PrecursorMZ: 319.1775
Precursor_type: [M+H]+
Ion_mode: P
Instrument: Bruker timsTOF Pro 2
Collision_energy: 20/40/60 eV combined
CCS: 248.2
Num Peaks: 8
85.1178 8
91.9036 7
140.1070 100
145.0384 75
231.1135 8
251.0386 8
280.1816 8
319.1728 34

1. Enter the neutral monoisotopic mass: 318.1692
2. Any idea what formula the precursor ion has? C16H23N4O3+
3. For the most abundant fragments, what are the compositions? 231.1135 C13H15N2O2+, 145.0384 C8H5N2O+, 140.1070 C8H14NO+
4. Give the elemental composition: C16H22N4O3
5. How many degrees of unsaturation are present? 8
6. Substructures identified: amide, alcohol, tertiary amine, nitrile, pyridine, morpholine
7. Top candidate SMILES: C1(CO)(CNC(=O)c2cnc(C)c(C#N)c2)COCC(C)N1C
